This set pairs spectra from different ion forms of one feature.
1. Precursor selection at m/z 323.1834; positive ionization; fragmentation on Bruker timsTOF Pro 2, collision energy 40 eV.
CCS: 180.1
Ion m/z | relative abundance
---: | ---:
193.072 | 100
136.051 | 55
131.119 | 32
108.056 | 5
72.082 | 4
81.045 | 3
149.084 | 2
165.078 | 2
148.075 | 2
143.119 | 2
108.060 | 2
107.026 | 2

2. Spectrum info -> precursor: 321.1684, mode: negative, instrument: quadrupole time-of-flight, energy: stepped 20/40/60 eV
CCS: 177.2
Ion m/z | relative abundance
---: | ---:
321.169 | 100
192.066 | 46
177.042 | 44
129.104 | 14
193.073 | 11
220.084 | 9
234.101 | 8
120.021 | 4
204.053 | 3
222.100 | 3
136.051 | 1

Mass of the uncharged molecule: 322.1761 from 323.1834 as [M+H]+; 322.1757 from 321.1684 as [M-H]-.
Proposed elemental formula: C14H22N6O3
Exercise: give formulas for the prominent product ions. from the [M+H]+ precursor, 193.072 C8H9N4O2+; 131.119 C6H15N2O+; 81.045 C4H5N2+; 72.082 C4H10N+
Suggested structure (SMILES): CC(C)NC(=O)CN(C)Cc1nc2c(=O)n(C)c(=O)n(C)c2[nH]1
